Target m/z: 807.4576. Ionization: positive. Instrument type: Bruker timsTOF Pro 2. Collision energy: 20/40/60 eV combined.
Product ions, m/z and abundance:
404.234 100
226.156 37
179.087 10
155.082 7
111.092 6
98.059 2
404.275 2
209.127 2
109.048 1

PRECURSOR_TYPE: [2M+H]+
Chemical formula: C22H30FN3O3
Proposed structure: O=C(NC1(c2ccc(F)cc2)CCOCC1)C1CCN(C(=O)N2CCCC2)CC1
